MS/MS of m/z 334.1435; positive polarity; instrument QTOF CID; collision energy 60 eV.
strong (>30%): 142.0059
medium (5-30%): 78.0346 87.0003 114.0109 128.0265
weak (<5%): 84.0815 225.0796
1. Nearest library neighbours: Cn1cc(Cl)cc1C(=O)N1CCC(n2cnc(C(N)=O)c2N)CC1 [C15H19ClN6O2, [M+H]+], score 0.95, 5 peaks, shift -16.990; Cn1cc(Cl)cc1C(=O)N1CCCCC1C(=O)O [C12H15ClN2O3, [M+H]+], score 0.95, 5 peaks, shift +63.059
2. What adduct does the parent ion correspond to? [M+H]+
3. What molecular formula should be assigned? C16H20ClN5O
4. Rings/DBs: 9
5. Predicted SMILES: Cn1cc(Cl)cc1C(=O)N1CCCC1Cn1cc(C2CC2)nn1
